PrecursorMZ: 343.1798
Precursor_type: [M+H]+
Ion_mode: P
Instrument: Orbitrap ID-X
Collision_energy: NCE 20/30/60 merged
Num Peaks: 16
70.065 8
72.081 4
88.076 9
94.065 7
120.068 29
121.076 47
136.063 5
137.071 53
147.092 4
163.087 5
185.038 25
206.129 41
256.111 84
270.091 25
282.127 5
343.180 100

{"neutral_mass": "342.1726", "fragments": "256.111 C11H18N3O2S+; 206.129 C11H16N3O+; 121.076 C7H9N2+", "formula": "C15H26N4O3S", "groups": "alcohol; tertiary amine; aniline nitrogen; sulfonamide; pyridine; piperazine", "smiles": "CCN(CC)S(=O)(=O)c1ccc(N2CCN(CCO)CC2)nc1"}
